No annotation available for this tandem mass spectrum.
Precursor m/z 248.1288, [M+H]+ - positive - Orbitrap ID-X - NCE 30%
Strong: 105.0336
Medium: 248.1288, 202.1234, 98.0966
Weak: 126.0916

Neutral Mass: 247.1208
Precursor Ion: C14H18NO3+
Fragments: 202.1234 C13H16NO+, 126.0916 C7H12NO+, 105.0336 C7H5O+, 98.0966 C6H12N+
Neutral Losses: CH2O2 (formic acid (or H2O + CO)) to 202.1234
Diagnostic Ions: 105.0336 = benzoyl
Formula: C14H17NO3
Rdbe: 7
Groups: carboxylic acid, amide, benzene ring, piperidine
Smiles: CC1(C(=O)O)CCN(C(=O)c2ccccc2)CC1
Name: 1-benzoyl-4-methylpiperidine-4-carboxylic acid
